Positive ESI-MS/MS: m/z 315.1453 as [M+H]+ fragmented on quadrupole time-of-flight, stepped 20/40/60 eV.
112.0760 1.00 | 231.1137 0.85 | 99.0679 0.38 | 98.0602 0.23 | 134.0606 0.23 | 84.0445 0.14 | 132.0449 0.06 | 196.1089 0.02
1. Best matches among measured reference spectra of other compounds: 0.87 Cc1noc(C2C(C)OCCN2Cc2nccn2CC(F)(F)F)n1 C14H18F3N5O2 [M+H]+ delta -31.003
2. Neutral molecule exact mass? 314.1379
3. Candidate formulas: C15H26Cl2F2 (+0.2 ppm), C16H18N4O3 (+0.4 ppm), C14H20F2N4S (+1.1 ppm), C16H18F4N2 (-8.2 ppm), C11H24FN2O5P (-8.5 ppm); 41 CHNOPSFCl formulas within 10 ppm
4. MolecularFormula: C16H18N4O3
5. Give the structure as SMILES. Cc1noc(C2C(C)OCCN2Cc2nc3ccccc3o2)n1
